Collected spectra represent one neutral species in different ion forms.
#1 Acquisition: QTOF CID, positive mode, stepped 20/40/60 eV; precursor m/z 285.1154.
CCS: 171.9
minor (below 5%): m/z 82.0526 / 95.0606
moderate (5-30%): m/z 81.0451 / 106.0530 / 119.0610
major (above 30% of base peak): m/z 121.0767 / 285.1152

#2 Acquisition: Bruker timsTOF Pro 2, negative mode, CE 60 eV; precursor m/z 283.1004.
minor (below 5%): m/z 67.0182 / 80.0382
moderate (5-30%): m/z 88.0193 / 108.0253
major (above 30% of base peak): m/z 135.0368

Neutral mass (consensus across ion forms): 284.1081 from 285.1154 as [M+H]+; 284.1077 from 283.1004 as [M-H]-
Question: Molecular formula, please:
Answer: C15H13FN4O
Question: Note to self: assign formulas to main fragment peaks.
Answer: from the [M-H]- precursor, 135.0368 C7H4FN2-; 108.0253 C6H3FN-; 88.0193 C6H2N-; 80.0382 C4H4N2-; 67.0182 C4H3O-
Question: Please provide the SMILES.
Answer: N#Cc1cc(NC(=O)C2CCn3ccnc3C2)ccc1F
Question: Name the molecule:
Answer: N-(3-cyano-4-fluorophenyl)-5H,6H,7H,8H-imidazo[1,2-a]pyridine-7-carboxamide
